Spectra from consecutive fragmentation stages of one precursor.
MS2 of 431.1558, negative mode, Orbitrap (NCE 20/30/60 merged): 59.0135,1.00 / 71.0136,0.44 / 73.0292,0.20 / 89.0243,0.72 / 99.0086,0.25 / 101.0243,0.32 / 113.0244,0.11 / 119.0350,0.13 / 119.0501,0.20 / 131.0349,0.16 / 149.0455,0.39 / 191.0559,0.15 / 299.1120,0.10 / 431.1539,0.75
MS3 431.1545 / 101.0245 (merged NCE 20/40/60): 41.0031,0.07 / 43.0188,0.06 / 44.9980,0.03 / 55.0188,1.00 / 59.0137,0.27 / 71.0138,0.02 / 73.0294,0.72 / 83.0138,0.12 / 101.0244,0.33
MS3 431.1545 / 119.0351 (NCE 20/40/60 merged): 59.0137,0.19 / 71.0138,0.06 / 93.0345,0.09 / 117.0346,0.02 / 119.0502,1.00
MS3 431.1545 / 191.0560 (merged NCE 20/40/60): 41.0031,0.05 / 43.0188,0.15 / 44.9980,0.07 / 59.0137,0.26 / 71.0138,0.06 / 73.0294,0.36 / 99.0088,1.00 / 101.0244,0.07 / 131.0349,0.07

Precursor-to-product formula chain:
C19H27O11-, minus C15H22O8 gives C4H5O3-
C19H27O11-, minus C15H20O7 gives C4H7O4-
C19H27O11-, minus C12H16O5 gives C7H11O6-
What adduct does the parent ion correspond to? [M-H]-
What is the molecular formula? C19H28O11
Enter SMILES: OCC1(O)COC(OCC2OC(OCCc3ccc(O)cc3)C(O)C(O)C2O)C1O
Give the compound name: Osmanthuside H
